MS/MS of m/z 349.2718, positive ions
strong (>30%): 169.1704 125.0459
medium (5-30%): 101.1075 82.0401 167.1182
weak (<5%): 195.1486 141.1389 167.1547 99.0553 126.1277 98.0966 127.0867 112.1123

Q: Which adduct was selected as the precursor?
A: [M+H]+
Q: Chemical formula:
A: C18H32N6O
Q: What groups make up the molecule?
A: tertiary amine; urea
Q: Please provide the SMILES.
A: O=C(NCc1ncnn1C(C)(C)C)N1CCCN(C2CCCC2)CC1
Q: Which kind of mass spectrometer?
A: Bruker timsTOF Pro 2
Q: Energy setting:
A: 40 eV
Q: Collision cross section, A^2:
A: 181.9
